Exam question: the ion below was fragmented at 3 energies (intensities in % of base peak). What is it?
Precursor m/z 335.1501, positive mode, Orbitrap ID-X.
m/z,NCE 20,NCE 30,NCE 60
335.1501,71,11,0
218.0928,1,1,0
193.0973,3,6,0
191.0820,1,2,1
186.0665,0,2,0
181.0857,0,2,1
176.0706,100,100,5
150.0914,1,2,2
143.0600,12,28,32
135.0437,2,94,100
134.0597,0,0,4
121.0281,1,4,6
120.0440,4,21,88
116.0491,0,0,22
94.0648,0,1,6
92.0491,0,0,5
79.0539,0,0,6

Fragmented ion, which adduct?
[M+H]+
What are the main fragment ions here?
176.0706 C10H10NO2+; 143.0600 C9H7N2+; 120.0440 C7H6NO+; 116.0491 C8H6N+
Formula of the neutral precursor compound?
C19H18N4O2
Translate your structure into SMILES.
C(=NNC(=O)c1ccc(NC(=O)CC)cc1)c1c[nH]c2ccccc12
